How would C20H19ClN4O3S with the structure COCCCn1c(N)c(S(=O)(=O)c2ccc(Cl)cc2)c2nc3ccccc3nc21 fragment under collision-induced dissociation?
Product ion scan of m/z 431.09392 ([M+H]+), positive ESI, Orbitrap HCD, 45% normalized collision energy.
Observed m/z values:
peak_mz  Relative intensity  Ion
45.03340  15  C2H5O+
73.06451  15  C4H9O+
184.07404  46
196.07399  22
198.08968  84
224.10545  85
239.09244  29  C13H11N4O+
241.10817  78  C13H13N4O+
256.13153  72
359.03564  47  C16H12ClN4O2S+
399.06696  55  C19H16ClN4O2S+
431.09308  100  C20H20ClN4O3S+
